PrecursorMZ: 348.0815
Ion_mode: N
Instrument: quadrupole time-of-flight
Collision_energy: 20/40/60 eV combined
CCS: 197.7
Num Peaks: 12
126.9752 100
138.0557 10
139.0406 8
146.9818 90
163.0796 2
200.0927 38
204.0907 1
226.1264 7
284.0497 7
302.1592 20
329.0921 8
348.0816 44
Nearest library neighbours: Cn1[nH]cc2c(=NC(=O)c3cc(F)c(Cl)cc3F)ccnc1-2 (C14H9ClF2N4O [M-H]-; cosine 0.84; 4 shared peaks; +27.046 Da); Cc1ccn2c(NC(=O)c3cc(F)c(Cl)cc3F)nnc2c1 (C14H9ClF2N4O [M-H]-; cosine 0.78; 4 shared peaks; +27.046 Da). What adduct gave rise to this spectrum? [M-H]-. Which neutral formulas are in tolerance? C15H18ClF2NO4 (-1.3 ppm), C8H15ClF3N7O3 (+3.1 ppm), C13H23ClF3NS2 (-7.1 ppm); 99 CHNOPSFCl formulas within 10 ppm. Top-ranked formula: C15H18ClF2NO4. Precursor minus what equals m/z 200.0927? C6H3ClF2. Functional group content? amide, alcohol, benzene ring, aryl fluoride, aryl chloride. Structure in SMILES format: O=C(NCC1(OCCO)CCOCC1)c1cc(F)c(Cl)cc1F. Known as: 4-chloro-2,5-difluoro-N-{[4-(2-hydroxyethoxy)oxan-4-yl]methyl}benzamide.
